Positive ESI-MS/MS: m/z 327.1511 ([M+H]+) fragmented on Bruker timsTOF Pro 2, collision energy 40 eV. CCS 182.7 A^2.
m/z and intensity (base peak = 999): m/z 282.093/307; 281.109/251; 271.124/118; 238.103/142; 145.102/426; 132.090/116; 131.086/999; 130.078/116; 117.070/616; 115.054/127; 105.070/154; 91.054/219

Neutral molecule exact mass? 326.1431
Annotated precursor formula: C19H20FN2O2+
Key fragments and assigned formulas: 282.093 C17H13FNO2+; 281.109 C17H14FN2O+; 117.070 C9H9+; 105.070 C8H9+; 91.054 C7H7+
What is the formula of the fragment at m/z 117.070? C9H9+
Molecular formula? C19H19FN2O2
What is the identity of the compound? 2-fluoro-5-[1-(3-methylphenyl)cyclobutaneamido]benzamide
Report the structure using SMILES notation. Cc1cccc(C2(C(=O)Nc3ccc(F)c(C(N)=O)c3)CCC2)c1
